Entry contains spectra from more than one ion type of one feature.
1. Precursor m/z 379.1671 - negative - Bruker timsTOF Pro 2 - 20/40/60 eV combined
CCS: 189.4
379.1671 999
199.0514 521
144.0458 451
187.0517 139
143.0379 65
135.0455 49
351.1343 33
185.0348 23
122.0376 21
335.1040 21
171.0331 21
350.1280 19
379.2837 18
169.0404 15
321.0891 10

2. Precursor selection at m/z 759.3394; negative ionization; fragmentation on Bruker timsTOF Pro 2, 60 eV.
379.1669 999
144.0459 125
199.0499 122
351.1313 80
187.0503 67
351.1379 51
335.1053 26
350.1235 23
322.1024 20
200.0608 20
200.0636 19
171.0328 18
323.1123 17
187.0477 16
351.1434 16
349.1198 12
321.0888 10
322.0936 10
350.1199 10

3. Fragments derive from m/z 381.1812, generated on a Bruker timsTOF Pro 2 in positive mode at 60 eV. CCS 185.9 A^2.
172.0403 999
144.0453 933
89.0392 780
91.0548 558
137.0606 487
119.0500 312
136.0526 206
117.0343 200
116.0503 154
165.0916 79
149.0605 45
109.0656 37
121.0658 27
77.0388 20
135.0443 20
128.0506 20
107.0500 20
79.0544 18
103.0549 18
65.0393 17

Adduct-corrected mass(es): 380.1744 from 379.1671 as [M-H]-, 380.1733 from 759.3394 as [2M-H]-, 380.1739 from 381.1812 as [M+H]+.
1. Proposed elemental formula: C22H24N2O4
2. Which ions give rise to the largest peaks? from the [M-H]- precursor, 199.0514 C11H7N2O2-, 187.0517 C10H7N2O2-, 144.0458 C9H6NO-, 143.0379 C9H5NO-, 135.0455 C8H7O2-
3. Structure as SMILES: CCOc1ccc(CCNC(=O)c2c[nH]c(=O)c3ccccc23)cc1OCC
